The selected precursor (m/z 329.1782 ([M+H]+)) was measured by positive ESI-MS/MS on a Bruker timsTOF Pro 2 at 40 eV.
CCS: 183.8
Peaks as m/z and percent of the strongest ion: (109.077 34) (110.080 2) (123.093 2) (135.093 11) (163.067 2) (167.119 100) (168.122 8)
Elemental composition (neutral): C18H21FN4O
Suggested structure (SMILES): COCCn1nc(C)c(CNc2ccnc3cc(F)ccc23)c1C
